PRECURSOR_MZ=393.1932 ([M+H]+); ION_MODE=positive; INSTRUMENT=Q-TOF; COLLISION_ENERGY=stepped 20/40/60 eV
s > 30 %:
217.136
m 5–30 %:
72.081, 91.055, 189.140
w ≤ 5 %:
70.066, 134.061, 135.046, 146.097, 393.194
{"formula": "C22H24N4O3", "smiles": "O=C1C(N(C)Cc2noc(-c3ccc(OC)cc3)n2)CCN1Cc1ccccc1", "name": "1-benzyl-3-({[5-(4-methoxyphenyl)-1,2,4-oxadiazol-3-yl]methyl}(methyl)amino)pyrrolidin-2-one"}
